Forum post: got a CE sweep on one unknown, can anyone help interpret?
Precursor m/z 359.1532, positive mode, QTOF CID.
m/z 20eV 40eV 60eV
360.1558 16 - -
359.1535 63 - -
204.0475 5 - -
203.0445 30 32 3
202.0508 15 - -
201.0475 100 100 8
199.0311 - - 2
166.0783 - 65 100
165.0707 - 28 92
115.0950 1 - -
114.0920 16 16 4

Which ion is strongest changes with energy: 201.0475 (C13H10Cl+) at the low end, 166.0783 (C13H10+) at the high end.
- Give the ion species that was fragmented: [M+H]+
- Formula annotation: C20H23ClN2O2
- SMILES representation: C(=O)(CN1CCC(O)CC1)NC(c1ccccc1)c1ccc(Cl)cc1
- Library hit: N-[(4-chlorophenyl)(phenyl)methyl]-2-(4-hydroxypiperidin-1-yl)acetamide
